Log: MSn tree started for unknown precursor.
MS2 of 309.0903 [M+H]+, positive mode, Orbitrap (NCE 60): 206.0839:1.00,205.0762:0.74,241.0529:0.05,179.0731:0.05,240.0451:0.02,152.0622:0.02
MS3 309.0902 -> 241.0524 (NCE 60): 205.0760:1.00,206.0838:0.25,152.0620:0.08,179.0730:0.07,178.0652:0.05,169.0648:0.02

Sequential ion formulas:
C17H14ClN4+ -(C3H4N2)-> C14H10ClN2+
Formula	C17H13ClN4
Class	Organoheterocyclic compounds > Benzimidazoles
Name	Liarozole
Smiles	c1cncn1C(c1cccc(Cl)c1)c1ccc2nc[nH]c2c1
